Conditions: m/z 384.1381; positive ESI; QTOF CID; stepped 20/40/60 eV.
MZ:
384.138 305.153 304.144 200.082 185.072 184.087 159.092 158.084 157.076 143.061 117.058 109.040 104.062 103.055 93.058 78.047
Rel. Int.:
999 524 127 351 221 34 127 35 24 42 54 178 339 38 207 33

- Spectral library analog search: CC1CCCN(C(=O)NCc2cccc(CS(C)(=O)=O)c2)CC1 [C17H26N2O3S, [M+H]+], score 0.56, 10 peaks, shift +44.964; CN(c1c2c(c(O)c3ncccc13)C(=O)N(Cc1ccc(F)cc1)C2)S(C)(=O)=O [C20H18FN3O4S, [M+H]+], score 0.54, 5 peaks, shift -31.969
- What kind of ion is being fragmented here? [M+H]+
- Provide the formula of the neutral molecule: C20H21N3O3S
- Top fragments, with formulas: 305.153 C19H19N3O+; 200.082 C11H10N3O+; 104.062 C8H8+
- Deduced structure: Cc1cc(C(=O)NCc2ccc(CS(C)(=O)=O)cc2)nn1-c1ccccc1
